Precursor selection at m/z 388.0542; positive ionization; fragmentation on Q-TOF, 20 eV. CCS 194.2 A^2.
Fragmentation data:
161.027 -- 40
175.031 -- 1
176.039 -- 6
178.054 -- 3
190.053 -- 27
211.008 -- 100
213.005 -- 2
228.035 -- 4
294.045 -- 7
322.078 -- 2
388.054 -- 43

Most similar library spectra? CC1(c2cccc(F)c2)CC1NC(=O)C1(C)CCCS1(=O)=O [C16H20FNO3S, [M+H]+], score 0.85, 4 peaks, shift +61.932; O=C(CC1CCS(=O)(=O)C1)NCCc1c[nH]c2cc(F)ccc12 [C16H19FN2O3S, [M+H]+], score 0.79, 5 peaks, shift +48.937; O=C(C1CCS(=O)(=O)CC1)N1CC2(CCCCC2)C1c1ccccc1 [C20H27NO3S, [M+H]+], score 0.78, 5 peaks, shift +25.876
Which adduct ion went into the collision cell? [M+H]+
Give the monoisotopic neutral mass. 387.0463
Anyone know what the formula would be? C17H19Cl2NO3S
Loss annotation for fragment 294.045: C2H6O2S
Functional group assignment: amide; sulfone; benzene ring; aryl chloride
Predicted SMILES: O=C(CC1CCS(=O)(=O)C1)N1CC=C(c2ccc(Cl)c(Cl)c2)CC1
